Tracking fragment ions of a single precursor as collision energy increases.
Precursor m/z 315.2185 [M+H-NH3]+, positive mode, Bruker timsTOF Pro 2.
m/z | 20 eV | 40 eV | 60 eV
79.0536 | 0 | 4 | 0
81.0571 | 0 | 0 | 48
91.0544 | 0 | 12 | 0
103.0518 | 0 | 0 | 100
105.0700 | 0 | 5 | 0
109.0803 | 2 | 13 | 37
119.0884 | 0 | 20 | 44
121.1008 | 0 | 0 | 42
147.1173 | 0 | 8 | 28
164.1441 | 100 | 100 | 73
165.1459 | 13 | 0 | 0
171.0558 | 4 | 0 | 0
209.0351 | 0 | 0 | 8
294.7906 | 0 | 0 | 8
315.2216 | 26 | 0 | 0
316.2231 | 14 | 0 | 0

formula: C18H29N5O
smiles: Cn1cc(CCNC(=O)NCC2(N)C3CC4CC(C3)CC2C4)cn1
name: 1-[(2-aminoadamantan-2-yl)methyl]-3-[2-(1-methyl-1H-pyrazol-4-yl)ethyl]urea
